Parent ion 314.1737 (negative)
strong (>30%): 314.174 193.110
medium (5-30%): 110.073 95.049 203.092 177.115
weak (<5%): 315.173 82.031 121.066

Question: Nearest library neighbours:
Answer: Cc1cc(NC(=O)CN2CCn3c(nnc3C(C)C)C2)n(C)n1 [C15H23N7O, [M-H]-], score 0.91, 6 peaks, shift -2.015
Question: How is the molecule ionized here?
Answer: [M-H]-
Question: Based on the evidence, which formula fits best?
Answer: C15H21N7O
Question: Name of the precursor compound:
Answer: 2-{3-cyclopropyl-5H,6H,7H,8H-[1,2,4]triazolo[4,3-a]pyrazin-7-yl}-N-(1,3-dimethyl-1H-pyrazol-5-yl)acetamide
Question: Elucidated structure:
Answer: Cc1cc(NC(=O)CN2CCn3c(nnc3C3CC3)C2)n(C)n1
Question: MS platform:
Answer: Bruker timsTOF Pro 2
Question: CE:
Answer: 20/40/60 eV combined
Question: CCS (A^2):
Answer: 194.1
